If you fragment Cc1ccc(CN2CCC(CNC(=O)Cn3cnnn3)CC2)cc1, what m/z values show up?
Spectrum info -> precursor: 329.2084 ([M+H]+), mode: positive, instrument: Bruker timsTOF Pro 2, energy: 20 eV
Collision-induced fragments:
Moderate: 98.0967 [C6H12N+]; 202.1597 [C14H20N+]; 229.1706 [C15H21N2+]; 301.2026; 329.2084 [C17H25N6O+]. Major: 105.0702 [C8H9+].
